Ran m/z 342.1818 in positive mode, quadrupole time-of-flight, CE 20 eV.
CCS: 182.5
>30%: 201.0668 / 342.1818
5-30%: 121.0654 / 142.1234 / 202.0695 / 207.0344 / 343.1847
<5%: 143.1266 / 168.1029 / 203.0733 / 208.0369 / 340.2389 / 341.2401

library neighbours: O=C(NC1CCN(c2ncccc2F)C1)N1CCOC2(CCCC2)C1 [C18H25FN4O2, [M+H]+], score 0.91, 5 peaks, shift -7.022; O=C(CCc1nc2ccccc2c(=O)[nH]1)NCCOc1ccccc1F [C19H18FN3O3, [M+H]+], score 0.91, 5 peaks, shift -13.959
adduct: [M+H]+
neutral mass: 341.1739
formula: C19H23N3O3
smiles: COc1ccc(-c2n[nH]cc2C(=O)N2CCOC3CCCCC32)cc1
